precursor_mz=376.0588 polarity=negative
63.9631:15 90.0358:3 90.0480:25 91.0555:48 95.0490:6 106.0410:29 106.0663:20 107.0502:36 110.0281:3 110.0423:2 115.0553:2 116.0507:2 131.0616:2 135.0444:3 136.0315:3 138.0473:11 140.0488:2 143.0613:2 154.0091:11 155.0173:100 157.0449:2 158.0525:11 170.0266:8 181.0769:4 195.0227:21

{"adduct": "[M-H]-", "formula": "C14H14F3N3O4S", "fragments": "155.0173 C7H7O2S-; 107.0502 C7H7O-; 106.0410 C5H4N3-; 91.0555 C7H7-; 63.9631 O2S-", "smiles": "Cc1cc(S(=O)(=O)Nc2cc(C)n(CC(F)(F)F)n2)ccc1C(=O)O", "instrument": "Bruker timsTOF Pro 2", "collision_energy": "60 eV", "ccs": "171.4"}
